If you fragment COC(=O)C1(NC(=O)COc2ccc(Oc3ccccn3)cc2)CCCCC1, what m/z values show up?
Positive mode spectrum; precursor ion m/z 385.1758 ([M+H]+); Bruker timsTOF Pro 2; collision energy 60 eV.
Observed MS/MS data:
mz,intensity
77.0385,7
78.0338,27
79.0541,11
81.0698,34
96.0443,10
98.0965,10
110.0966,21
144.0812,8
170.0605,100
172.0757,22
188.0711,11
200.0710,26
